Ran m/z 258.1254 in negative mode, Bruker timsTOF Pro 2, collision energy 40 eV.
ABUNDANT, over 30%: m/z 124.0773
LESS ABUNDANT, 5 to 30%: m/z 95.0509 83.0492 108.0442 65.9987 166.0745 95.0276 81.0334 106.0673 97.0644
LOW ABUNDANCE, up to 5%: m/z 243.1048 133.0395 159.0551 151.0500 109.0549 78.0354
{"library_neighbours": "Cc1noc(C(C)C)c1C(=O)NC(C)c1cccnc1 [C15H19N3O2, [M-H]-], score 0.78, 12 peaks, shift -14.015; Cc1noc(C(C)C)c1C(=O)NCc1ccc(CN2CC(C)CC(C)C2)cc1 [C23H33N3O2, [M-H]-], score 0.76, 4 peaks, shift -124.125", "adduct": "[M-H]-", "formula": "C14H17N3O2", "smiles": "Cc1noc(C(C)C)c1C(=O)NCc1cccnc1"}
